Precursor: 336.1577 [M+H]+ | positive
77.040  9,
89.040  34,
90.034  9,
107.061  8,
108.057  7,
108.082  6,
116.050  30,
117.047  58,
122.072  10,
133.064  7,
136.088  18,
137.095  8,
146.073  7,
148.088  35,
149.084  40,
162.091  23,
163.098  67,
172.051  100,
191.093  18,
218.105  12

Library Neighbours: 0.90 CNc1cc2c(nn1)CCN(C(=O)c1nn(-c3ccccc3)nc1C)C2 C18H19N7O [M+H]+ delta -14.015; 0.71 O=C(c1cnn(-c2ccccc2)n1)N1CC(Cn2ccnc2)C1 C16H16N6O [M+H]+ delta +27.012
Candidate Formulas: C14H18FN7O2 (-0.5 ppm), C17H17N7O (+2.9 ppm), C15H27FNO2PS (+6.0 ppm), C14H23F2N3O2S (+7.5 ppm); 45 CHNOPSFCl formulas within 10 ppm
Formula: C17H17N7O
Fragments: 172.051 C9H6N3O+; 163.098 C8H11N4+; 117.047 C7H5N2+
Smiles: CNc1cc2c(nn1)CCN(C(=O)c1cnn(-c3ccccc3)n1)C2
Instrument: Bruker timsTOF Pro 2
Collision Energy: 60 eV
Ccs: 187.7
